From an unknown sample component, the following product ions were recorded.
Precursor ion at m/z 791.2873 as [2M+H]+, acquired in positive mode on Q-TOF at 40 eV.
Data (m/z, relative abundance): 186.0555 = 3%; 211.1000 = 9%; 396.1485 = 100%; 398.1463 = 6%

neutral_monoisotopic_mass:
395.1401
Formula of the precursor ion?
C44H45Cl2N6O4+
Fragment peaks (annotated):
211.1000 C11H16ClN2+
What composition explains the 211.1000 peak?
C11H16ClN2+
What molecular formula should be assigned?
C22H22ClN3O2
What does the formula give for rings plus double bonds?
13
Identify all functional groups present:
amide; aniline nitrogen; benzene ring; pyridine; aryl chloride
Q: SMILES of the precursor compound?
O=C(Cc1cc2ccccc2c(=O)[nH]1)N1CCCN(c2ccccc2Cl)CC1
